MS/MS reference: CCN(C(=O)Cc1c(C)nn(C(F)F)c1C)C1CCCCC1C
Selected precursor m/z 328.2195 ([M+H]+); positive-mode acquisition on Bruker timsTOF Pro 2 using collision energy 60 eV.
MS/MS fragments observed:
s, > 30 % | 109.077; 159.074
m, 5–30 % | 92.050; 94.066; 95.061; 96.082; 112.056; 119.060; 123.093; 137.072; 137.108; 139.067; 167.062
w, ≤ 5 % | 98.041; 121.077; 147.057
Collision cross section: 179.1
